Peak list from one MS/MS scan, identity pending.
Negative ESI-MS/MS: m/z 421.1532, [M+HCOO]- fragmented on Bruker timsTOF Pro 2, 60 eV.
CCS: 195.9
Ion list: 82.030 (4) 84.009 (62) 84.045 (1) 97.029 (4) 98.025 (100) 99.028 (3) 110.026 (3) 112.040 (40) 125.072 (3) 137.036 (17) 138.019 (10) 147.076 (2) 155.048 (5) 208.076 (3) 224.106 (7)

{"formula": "C18H21FN4O4", "smiles": "c1(F)ccc(CNC(=O)N2CCN(C(=O)CN3C(=O)CCC3=O)CC2)cc1", "name": "4-[2-(2,5-dioxopyrrolidin-1-yl)acetyl]-N-[(4-fluorophenyl)methyl]piperazine-1-carboxamide"}
